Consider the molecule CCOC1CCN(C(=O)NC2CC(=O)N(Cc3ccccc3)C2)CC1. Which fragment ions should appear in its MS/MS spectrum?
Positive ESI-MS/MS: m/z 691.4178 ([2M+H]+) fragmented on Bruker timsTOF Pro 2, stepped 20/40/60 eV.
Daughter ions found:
|m/e|rel. int.|Ion|
|:-:|:-:|:-:|
|84.082|4|C5H10N+|
|91.055|3|C7H7+|
|128.072|6|C6H10NO2+|
|130.123|3|C7H16NO+|
|156.103|19|C8H14NO2+|
|173.129|6|C8H17N2O2+|
|174.092|25|C11H12NO+|
|300.172|3|C17H22N3O2+|
|346.214|100|C19H28N3O3+|
CCS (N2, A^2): 266.2
